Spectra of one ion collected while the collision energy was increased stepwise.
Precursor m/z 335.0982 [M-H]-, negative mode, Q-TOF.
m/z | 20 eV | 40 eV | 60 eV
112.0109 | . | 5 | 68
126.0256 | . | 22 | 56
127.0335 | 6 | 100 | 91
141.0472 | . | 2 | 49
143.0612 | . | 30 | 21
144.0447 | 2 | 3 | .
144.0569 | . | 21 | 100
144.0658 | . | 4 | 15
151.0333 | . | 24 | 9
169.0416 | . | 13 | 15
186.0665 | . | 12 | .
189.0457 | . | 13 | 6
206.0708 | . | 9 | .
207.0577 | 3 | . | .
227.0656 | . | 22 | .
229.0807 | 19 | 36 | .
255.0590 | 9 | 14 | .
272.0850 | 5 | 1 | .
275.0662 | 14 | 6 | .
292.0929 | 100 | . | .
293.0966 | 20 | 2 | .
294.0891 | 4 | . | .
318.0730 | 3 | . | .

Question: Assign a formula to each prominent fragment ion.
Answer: 292.0929 C14H15FN3OS-, 275.0662 C14H12FN2OS-, 143.0612 C9H7N2-, 127.0335 C5H7N2S-, 126.0256 C5H6N2S-
Question: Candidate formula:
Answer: C15H17FN4O2S
Question: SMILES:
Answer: Cc1nc(NC(=O)CC(NC(N)=O)c2ccccc2F)sc1C
